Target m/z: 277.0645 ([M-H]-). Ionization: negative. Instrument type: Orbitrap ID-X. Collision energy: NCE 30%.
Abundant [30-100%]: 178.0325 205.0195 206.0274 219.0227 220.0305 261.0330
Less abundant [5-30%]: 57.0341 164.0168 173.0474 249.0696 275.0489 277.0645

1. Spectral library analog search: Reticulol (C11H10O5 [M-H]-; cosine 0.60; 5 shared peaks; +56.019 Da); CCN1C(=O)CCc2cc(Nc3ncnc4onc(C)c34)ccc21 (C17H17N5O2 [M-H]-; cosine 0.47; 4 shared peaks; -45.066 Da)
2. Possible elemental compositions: C6H17ClFN4O3P (+2.5 ppm), C13H14N2O3S (-2.6 ppm), C8H17F2O6P (-4.7 ppm); 22 CHNOPSFCl formulas within 5 ppm
3. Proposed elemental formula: C13H14N2O3S
4. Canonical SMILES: CC1(O)CN(C(=O)c2ccc3c(c2)NC(=O)CS3)C1
